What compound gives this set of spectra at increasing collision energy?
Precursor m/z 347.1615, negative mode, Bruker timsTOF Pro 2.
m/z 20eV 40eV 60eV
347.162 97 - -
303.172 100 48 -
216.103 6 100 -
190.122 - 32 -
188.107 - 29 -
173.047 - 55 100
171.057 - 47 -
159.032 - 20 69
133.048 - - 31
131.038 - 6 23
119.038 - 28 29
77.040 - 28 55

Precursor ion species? [M-H]-. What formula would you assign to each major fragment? 303.172 C17H23N2O3-; 131.038 C8H5NO-; 119.038 C7H5NO-; 77.040 C6H5-. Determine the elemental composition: C18H24N2O5. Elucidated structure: CC(C)CC(NC(=O)c1ccc(C(=O)O)cc1)C(=O)N1CCOCC1.
